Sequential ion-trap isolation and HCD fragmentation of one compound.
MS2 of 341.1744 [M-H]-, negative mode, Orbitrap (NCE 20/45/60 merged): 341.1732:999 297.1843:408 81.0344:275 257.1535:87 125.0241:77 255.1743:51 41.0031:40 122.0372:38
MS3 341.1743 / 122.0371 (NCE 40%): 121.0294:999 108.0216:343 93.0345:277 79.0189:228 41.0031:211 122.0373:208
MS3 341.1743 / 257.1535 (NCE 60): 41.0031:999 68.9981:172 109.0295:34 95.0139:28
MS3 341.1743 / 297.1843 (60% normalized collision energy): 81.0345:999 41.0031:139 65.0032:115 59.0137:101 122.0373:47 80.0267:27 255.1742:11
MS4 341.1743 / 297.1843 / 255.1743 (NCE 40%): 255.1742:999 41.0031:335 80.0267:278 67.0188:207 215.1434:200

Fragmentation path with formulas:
C21H25O4-, minus C14H19O2 gives C7H6O2-
C21H25O4-, minus CO2 gives C20H25O2-, minus C2H2O gives C18H23O-
{"formula": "C21H26O4", "class": "Organic oxygen compounds > Organooxygen compounds > Carbonyl compounds", "np_class": "Polyketides / Phloroglucinols", "smiles": "O=C(CCCCCCCCc1ccccc1)c1c(O)cc(O)cc1O", "name": "9-phenyl-1-(2,4,6-trihydroxyphenyl)nonan-1-one"}
